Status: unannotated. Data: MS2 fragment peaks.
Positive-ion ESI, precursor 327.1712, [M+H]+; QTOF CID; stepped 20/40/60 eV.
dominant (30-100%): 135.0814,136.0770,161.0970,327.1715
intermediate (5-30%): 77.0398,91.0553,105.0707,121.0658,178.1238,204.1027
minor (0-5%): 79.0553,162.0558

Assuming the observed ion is [M+H]+, M is 327.1712 - 1.0073 = 326.1639 Da.
40 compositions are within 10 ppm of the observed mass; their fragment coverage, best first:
C16H23FN2O4 -0.8 ppm, 100%
C13H23N6O2P +5.9 ppm, 100%
C12H19FN8O2 +7.4 ppm, 100%
C19H22N2O3 +2.7 ppm, 98%
Result: C19H22N2O3 (+2.7 ppm, RDBE 10). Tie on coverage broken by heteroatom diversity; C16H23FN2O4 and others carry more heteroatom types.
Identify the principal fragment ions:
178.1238 C11H16NO+, loss of C8H7NO2
161.0970 C11H13O+, loss of C8H10N2O2
136.0770 C8H10NO+, loss of C11H13NO2
135.0814 C9H11O+, loss of C10H12N2O2
121.0658 C8H9O+, loss of C11H14N2O2; methoxybenzyl
105.0707 C8H9+, loss of C11H14N2O3
91.0553 C7H7+, loss of C12H16N2O3; benzyl/tropylium
For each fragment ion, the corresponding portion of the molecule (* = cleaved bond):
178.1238 *N1CCCc2cc(OC)ccc2C1
161.0970 *CCCc1cc(OC)ccc1C*
Annotation: COc1cccc(NC(=O)N2CCCc3cc(OC)ccc3C2)c1, C19H22N2O3
